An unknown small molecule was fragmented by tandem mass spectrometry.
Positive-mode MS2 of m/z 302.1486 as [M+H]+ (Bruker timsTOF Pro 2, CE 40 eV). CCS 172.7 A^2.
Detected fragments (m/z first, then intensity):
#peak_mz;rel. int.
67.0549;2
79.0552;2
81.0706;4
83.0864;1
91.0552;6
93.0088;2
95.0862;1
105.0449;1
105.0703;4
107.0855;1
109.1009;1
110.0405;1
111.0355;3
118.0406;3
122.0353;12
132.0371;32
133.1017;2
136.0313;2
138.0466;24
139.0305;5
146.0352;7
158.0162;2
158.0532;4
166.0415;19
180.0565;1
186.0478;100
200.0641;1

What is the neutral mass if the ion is [M+H]+? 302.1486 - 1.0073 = 301.1413 Da.
Of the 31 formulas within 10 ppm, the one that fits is C14H18F3N3O (+3.7 ppm, RDBE 6).
Annotated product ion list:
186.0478 C7H6F2N3O+, loss of C7H13F
166.0415 C7H5FN3O+, loss of C7H14F2
146.0352 C7H4N3O+, loss of C7H15F3
132.0371 C4H4F2N3+, loss of C10H15FO
122.0353 C5H4N3O+, loss of C9H15F3
105.0703 C8H9+, loss of C6H10F3N3O
81.0706 C6H9+, loss of C8H10F3N3O
Proposed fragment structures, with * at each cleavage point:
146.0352 *c1n[nH]cc1NC(=O)C1CC1*
81.0706 *C1CCCCC1
Match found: C14H18F3N3O / O=C(Nc1c[nH]nc1C(F)(F)F)C1CC1C1CCCCC1
